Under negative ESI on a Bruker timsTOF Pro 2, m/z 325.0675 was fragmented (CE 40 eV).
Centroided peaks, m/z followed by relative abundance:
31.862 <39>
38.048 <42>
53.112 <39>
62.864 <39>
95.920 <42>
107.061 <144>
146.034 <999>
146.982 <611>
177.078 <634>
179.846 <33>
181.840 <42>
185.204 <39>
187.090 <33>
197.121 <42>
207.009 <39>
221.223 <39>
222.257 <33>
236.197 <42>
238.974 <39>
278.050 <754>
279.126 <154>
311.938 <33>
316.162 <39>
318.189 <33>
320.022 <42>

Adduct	[M-H]-
Formula	C14H13ClF2N4O
Smiles	O=C(c1ccc(F)c(Cl)c1F)N1CCCCC1c1nc[nH]n1
Name	1-(3-chloro-2,4-difluorobenzoyl)-2-(1H-1,2,4-triazol-3-yl)piperidine
